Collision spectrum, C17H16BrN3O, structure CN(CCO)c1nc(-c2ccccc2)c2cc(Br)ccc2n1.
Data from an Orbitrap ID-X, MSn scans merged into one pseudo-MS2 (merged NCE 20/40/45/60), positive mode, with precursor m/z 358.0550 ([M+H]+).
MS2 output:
strong (>30%): 340.0441 [C17H15BrN3+] 358.0548 [C17H17BrN3O+]
medium (5-30%): 95.0491 220.0870 220.9709 [C9H6BrN2+] 282.9867 [C14H8BrN2+] 299.0175 314.0287 [C15H13BrN3+] 324.0132 [C16H11BrN3+]
weak (<5%): 56.0494 [C3H6N+] 58.0649 [C3H8N+] 208.9710 [C8H6BrN2+] 219.0917 [C15H11N2+] 285.0023 [C14H10BrN2+] 300.9971 312.0131 [C15H11BrN3+]
